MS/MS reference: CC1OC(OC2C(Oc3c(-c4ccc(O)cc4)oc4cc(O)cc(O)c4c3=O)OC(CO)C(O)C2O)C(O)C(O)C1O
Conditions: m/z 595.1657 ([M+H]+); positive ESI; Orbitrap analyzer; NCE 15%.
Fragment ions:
449.108 22
287.055 999
147.065 22
129.054 74
85.028 97
71.049 33
